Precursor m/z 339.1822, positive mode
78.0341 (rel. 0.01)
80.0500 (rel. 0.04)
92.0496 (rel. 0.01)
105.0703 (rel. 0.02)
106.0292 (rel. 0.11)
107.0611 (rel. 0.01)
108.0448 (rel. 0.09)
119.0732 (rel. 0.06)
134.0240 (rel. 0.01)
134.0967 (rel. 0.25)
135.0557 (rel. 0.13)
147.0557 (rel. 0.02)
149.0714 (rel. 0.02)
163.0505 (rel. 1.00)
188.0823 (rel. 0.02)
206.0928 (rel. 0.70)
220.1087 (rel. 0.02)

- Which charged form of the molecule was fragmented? [M+H]+
- Which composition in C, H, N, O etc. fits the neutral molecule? C19H22N4O2
- What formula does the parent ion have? C19H23N4O2+
- Any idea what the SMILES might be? CNC(=O)c1ccc(C(=O)N2CCN(C)CC2c2ccccc2)cn1
- Instrument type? Bruker timsTOF Pro 2
- CE: 40 eV
- Collision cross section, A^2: 191.3
